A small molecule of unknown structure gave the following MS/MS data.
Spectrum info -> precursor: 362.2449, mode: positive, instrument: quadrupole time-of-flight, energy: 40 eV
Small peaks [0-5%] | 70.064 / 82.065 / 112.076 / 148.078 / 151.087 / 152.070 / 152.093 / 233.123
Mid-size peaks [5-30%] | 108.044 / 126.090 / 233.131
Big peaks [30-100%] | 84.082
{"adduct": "[M+H]+", "formula": "C20H31N3O3", "name": "5-(1-acetylpiperidin-2-yl)-N-[2-(cyclopentyloxy)ethyl]-1-methyl-1H-pyrrole-2-carboxamide", "smiles": "C1CCC(OCCNC(=O)c2ccc(C3CCCCN3C(C)=O)n2C)C1"}
